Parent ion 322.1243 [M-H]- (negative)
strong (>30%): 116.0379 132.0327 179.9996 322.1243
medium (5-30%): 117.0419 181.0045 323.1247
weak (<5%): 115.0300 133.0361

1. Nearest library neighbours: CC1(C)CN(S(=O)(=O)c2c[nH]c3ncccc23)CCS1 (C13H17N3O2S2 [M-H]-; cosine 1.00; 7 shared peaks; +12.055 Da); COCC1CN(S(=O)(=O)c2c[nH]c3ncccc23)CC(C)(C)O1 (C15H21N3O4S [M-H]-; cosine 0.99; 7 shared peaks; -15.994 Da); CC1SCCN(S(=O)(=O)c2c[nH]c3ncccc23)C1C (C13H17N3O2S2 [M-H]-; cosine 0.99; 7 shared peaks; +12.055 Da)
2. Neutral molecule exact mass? 323.1304
3. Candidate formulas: C15H21N3O3S (+3.8 ppm), C7H17F4N7O3 (-4.1 ppm), C14H24Cl2FN3 (-4.8 ppm); 42 CHNOPSFCl formulas within 10 ppm
4. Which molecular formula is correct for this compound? C15H21N3O3S
5. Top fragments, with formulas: 179.9996 C7H4N2O2S-; 116.0379 C7H4N2-; 115.0300 C7H3N2-
6. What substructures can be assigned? alcohol, sulfonamide, pyridine
7. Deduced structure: C1(O)CCN(S(=O)(=O)c2c[nH]c3ncccc23)CC(C)(C)C1
8. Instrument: Bruker timsTOF Pro 2
9. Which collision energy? 40 eV
10. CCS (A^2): 173.5
